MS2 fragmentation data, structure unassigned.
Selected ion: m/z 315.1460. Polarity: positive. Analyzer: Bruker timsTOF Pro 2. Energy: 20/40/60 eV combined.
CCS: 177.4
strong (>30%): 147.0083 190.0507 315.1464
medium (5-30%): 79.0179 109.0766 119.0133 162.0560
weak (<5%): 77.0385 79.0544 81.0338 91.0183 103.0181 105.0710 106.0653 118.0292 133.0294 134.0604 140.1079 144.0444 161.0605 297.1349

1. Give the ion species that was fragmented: [M+H]+
2. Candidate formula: C16H18N4O3
3. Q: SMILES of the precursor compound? Cn1ccc(CCNC(=O)c2ccc3c(c2)C(=O)NCCO3)n1
